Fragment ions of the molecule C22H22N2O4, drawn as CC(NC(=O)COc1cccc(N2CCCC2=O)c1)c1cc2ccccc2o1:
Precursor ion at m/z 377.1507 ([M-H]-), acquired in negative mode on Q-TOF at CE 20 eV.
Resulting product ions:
117.0358:19[C8H5O-] 176.0714:100[C10H10NO2-] 177.0811:2[C10H11NO2-] 201.1029:3[C12H13N2O-] 233.0912:8[C12H13N2O3-] 319.1456:50[C20H19N2O2-] 377.1506:60[C22H21N2O4-]
CCS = 189.4
